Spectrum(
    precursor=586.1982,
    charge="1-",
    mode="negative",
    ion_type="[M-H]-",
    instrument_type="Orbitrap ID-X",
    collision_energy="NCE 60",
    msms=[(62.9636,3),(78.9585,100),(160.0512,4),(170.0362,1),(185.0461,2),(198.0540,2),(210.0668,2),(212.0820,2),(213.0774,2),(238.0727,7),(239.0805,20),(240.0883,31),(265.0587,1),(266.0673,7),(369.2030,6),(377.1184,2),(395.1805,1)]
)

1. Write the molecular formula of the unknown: C26H31FN7O6P
2. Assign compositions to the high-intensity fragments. 160.0512 C8H6N3O-; 78.9585 O3P-; 62.9636 O2P-
3. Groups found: amide; tertiary amine; phosphate; benzene ring; pyrazole; pyrimidine; aryl fluoride
4. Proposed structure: CCN(CCCOc1ccc2c(Nc3cc(CC(=O)Nc4cccc(F)c4)[nH]n3)ncnc2c1)CCOP(=O)(O)O
5. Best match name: Barasertib
